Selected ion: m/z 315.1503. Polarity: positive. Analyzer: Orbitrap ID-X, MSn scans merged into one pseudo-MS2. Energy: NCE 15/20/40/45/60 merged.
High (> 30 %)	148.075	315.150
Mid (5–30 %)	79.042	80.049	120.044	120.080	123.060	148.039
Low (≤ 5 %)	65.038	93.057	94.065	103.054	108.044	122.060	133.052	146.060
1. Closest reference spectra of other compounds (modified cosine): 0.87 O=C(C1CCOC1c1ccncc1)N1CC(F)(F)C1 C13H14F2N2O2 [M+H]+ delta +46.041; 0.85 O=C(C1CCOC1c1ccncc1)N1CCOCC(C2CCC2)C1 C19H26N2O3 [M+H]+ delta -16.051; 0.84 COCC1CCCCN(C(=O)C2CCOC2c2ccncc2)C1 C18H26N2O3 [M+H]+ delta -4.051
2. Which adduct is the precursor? [M+H]+
3. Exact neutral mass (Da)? 314.1431
4. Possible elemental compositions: C18H19FN2O2 (-0.1 ppm), C13H20ClFN6 (+2.6 ppm), C13H22F4N2S (-3.1 ppm), C12H25Cl2FN4 (-3.2 ppm), C14H28Cl2O3 (+4.7 ppm); 20 CHNOPSFCl formulas within 5 ppm
5. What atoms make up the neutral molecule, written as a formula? C18H19FN2O2
6. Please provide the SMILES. Cc1ccc(CNC(=O)C2CCOC2c2ccncc2)cc1F
